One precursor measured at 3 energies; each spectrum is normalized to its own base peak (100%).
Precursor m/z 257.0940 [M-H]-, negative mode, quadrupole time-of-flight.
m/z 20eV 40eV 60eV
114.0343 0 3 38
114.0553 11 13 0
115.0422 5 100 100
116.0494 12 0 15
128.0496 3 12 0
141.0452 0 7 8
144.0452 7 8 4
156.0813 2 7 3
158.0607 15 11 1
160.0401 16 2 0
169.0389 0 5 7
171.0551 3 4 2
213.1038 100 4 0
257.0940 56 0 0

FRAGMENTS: 213.1038 C13H13N2O-, 158.0607 C10H8NO-, 128.0496 C9H6N-, 116.0494 C8H6N-, 114.0553 C5H8NO2-, 114.0343 C8H4N-
FORMULA: C14H14N2O3
SMILES: O=C(O)CN(C(=O)c1cccc2[nH]ccc12)C1CC1
